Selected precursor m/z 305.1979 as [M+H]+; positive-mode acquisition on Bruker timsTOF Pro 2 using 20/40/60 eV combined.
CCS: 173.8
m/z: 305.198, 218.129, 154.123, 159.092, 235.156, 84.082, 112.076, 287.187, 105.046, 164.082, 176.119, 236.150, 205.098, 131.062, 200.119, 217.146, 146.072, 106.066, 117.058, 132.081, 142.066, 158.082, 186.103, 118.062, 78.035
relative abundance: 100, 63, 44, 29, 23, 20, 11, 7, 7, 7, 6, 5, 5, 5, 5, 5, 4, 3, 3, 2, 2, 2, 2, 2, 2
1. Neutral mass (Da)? 304.1899
2. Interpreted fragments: 218.129 C12H16N3O+; 159.092 C10H11N2+; 154.123 C9H16NO+
3. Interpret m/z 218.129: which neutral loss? C4H9NO
4. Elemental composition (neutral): C16H24N4O2
5. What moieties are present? amide; aniline nitrogen; pyridine; piperidine
6. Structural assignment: CNC(=O)c1cccc(N2CCCC(NC(=O)C(C)C)C2)n1
